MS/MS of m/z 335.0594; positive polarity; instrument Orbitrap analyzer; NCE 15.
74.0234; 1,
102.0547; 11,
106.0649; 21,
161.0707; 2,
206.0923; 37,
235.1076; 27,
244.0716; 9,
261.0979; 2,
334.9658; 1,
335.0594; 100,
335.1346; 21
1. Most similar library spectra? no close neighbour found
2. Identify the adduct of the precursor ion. [M+H]+
3. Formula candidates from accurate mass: C9H11F5N4O2S (-0.5 ppm), C17H10N4O2S (-1.0 ppm), C8H10F4N4O6 (-4.6 ppm); 51 CHNOPSFCl formulas within 5 ppm
4. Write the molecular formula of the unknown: C17H10N4O2S
